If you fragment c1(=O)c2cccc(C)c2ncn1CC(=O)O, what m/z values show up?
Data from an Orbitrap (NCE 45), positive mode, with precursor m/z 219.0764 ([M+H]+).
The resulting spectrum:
106.0650 4
118.0650 5
134.0600 7
143.0603 4 C9H7N2+
144.0443 5 C9H6NO+
145.0760 2 C9H9N2+
146.0600 7
161.0708 100 C9H9N2O+
162.0548 7
175.0867 3 C10H11N2O+
219.0764 8 C11H11N2O3+
